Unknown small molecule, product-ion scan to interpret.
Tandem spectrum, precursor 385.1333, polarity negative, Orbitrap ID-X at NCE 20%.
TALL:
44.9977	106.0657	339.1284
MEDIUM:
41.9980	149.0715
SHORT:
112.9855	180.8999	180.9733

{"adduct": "[M+HCOO]-", "neutral_mass": "340.1358", "precursor_ion": "C19H21N4O3S-", "neutral_losses": "CH2O2 (formic acid from the adduct) to 339.1284", "formula": "C18H20N4OS", "rdbe": "11", "groups": "urea, benzene ring, thiophene, imidazole", "smiles": "n1(C)cc(-c2cccs2)nc1CCNC(=O)Nc1ccccc1C"}
